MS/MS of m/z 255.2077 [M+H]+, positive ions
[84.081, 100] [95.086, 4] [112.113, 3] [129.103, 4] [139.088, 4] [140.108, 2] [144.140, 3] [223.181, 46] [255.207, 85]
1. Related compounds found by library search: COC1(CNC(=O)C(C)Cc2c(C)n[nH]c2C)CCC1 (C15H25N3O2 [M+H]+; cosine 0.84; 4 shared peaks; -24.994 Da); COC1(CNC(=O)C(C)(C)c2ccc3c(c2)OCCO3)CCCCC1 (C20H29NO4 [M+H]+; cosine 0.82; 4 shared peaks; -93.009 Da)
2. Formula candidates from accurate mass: C14H26N2O2 (+3.9 ppm), C7H23FN8O (+10.0 ppm)
3. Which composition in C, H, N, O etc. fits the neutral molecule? C14H26N2O2
4. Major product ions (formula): 223.181 C13H23N2O+; 139.088 C7H11N2O+; 129.103 C6H13N2O+; 95.086 C7H11+; 84.081 C5H10N+
5. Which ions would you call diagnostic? 84.081 = tetrahydropyridinium (piperidine type)
6. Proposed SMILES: COC1(C)CC(NC(=O)C2CCCCN2)C1(C)C
7. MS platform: Bruker timsTOF Pro 2
8. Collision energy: 20 eV
